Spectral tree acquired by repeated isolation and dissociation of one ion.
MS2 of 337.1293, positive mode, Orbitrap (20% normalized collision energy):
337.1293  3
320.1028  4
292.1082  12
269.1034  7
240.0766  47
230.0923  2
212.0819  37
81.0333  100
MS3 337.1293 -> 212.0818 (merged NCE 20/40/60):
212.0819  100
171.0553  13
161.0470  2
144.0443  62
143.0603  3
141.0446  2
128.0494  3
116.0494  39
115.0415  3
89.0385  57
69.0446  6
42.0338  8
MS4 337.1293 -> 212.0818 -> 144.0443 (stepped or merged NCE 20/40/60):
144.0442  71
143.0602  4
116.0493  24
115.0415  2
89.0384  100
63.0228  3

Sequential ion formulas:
C18H17N4O3+ -(C6H7NO2)-> C12H10N3O+
Question: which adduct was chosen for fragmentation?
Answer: [M+H]+
Question: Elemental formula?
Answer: C18H16N4O3
Question: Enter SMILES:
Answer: Cc1nnc(-c2cc3ccccc3n2CC(=O)NCc2ccco2)o1
